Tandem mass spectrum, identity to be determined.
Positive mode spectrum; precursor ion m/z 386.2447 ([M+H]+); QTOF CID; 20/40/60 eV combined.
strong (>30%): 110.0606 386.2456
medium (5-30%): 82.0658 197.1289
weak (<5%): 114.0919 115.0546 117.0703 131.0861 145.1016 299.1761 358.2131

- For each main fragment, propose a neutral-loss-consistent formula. 197.1289 C10H17N2O2+; 110.0606 C6H8NO+; 82.0658 C5H8N+
- Looking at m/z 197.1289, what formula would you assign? C10H17N2O2+
- Neutral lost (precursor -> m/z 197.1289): C12H15NO
- Predicted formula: C22H31N3O3
- Functional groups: amide; lactam; tertiary amine; benzene ring; morpholine
- What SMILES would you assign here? C1CCC1(C(=O)NC1CC(=O)N(CCN2CCOCC2)C1)c1ccccc1C
